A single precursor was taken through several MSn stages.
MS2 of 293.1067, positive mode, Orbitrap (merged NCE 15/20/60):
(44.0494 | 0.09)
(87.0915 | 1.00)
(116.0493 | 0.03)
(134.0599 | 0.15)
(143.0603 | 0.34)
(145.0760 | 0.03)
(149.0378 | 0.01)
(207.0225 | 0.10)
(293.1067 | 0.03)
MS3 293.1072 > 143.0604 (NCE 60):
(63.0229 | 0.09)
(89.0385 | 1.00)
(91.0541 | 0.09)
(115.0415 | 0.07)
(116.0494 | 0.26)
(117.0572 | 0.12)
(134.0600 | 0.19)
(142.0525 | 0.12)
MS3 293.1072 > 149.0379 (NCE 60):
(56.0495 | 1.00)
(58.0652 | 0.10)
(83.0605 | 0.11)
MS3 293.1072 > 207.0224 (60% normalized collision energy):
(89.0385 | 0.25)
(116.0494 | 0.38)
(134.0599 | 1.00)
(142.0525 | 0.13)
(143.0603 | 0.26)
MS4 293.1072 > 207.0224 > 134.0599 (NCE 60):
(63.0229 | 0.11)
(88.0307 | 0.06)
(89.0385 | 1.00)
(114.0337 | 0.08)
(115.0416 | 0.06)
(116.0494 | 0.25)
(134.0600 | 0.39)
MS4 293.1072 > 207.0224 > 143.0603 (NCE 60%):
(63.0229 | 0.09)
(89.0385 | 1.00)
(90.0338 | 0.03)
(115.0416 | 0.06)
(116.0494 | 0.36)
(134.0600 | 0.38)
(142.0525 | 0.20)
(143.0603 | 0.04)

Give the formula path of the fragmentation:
C13H17N4O2S+ -(C4H10N2O2S)-> C9H7N2+
C13H17N4O2S+ -(C9H8N2)-> C4H9N2O2S+
C13H17N4O2S+ -(C4H10N2)-> C9H7N2O2S+ -(O2S)-> C9H7N2+
adduct	[M+H]+
formula	C13H16N4O2S
smiles	O=S(=O)(Nc1cccc2cccnc12)N1CCNCC1
